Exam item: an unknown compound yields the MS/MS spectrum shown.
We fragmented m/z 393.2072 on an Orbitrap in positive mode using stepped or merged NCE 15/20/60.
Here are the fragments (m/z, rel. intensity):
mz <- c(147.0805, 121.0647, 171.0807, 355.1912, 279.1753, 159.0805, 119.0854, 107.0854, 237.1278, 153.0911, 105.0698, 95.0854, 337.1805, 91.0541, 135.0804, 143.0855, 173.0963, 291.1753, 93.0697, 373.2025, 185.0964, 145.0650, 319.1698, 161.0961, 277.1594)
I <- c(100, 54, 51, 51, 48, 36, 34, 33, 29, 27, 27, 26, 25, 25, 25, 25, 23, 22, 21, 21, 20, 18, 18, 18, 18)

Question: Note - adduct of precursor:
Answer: [M+H]+
Question: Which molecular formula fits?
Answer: C22H29FO5
Question: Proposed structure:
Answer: CC1CC2C3CCC4=CC(=O)C=CC4(C)C3(F)C(O)CC2(C)C1(O)C(=O)CO
